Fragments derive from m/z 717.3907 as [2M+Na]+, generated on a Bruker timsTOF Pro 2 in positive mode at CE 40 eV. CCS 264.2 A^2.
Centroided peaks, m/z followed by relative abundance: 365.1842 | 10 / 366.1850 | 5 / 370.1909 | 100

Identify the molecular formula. C19H26FN3O2.
